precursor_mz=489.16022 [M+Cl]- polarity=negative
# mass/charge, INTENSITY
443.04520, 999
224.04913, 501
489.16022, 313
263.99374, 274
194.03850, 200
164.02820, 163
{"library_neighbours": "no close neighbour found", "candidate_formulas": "C18H32F5O5P (+0.1 ppm), C21H40ClO2PS2 (+2.7 ppm), C15H33F3N4O4S2 (+2.8 ppm), C24H32ClFO5 (-3.1 ppm), C20H27F5N2O4 (+3.8 ppm); 103 CHNOPSFCl formulas within 5 ppm", "formula": "C24H32ClFO5", "class": "Pregnane steroids", "groups": "ketone; alcohol; steroid-type tetracycle", "smiles": "CC1(C)OC2CC3C4CCC5=CC(=O)CCC5(C)C4(F)C(O)CC3(C)C2(C(=O)CCl)O1", "name": "halcinonide", "instrument": "Orbitrap ID-X", "collision_energy": "NCE 20%"}
